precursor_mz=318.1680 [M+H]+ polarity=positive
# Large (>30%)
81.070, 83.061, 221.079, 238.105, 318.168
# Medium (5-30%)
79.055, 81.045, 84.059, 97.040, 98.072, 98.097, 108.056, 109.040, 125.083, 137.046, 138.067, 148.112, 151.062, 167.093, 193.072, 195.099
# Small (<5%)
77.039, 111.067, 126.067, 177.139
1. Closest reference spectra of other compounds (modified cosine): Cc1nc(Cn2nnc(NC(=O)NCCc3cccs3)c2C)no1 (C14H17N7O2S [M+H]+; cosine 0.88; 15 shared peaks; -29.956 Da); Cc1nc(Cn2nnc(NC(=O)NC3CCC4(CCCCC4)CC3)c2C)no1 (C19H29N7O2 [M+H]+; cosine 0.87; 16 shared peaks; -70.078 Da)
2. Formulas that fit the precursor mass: C19H24FNS (-2.0 ppm), C14H19N7O2 (+2.2 ppm), C8H21F2N7O4 (-5.0 ppm), C9H25FN5O4P (-6.6 ppm), C10H25ClFN5O3 (-7.2 ppm); 31 CHNOPSFCl formulas within 10 ppm
3. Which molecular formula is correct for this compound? C14H19N7O2
4. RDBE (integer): 9
5. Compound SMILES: Cc1nc(Cn2nnc(NC(=O)NC3CC=CCC3)c2C)no1
6. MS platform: Bruker timsTOF Pro 2
7. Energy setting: 20/40/60 eV combined
8. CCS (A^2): 182.5
